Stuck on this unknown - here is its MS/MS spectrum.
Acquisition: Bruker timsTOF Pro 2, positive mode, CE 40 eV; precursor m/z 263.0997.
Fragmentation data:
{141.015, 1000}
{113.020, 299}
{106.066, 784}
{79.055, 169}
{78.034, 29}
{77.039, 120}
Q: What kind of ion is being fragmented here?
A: [M+H]+
Q: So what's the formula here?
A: C14H12F2N2O
Q: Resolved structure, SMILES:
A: Cc1cccnc1CNC(=O)c1cccc(F)c1F
